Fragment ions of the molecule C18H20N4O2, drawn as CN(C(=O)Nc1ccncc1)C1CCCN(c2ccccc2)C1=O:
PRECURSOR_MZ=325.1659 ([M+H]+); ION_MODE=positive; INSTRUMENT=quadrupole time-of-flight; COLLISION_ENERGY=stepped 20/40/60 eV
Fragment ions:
84.081,12 "C5H10N+";93.045,3 "C5H5N2+";95.060,2 "C5H7N2+";121.040,100 "C6H5N2O+";146.097,27 "C10H12N+";175.087,2 "C10H11N2O+";187.124,2 "C12H15N2+";205.134,18 "C12H17N2O+";232.108,4 "C12H14N3O2+";325.167,60 "C18H21N4O2+"
